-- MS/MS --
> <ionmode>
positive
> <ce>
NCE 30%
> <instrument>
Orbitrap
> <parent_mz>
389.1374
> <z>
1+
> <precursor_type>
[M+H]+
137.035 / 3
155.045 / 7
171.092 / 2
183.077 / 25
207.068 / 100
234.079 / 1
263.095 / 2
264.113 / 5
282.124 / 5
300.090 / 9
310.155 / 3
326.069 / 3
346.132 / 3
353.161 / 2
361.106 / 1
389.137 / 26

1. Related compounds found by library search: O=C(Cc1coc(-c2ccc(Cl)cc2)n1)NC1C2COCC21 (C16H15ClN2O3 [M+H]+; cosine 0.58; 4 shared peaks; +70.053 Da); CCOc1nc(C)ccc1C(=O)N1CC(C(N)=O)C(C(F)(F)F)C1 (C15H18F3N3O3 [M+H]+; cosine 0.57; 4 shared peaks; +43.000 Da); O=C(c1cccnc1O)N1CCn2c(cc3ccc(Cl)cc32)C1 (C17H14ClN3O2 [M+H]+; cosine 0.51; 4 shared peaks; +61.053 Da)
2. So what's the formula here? C19H21ClN4O3
3. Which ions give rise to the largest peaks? 346.132 C18H21ClN3O2+; 300.090 C16H15ClN3O+; 282.124 C16H16N3O2+; 264.113 C16H14N3O+; 207.068 C11H12ClN2+; 183.077 C8H11N2O3+; 155.045 C6H7N2O3+; 137.035 C6H5N2O2+
4. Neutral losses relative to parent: CHNO (isocyanic acid) to 346.132
5. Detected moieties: ester, urea, benzene ring, pyrazole, aryl chloride
6. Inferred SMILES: CCOC(=O)C1=C(C)NC(=O)NC1c1c(C)nn(-c2ccc(C)cc2)c1Cl
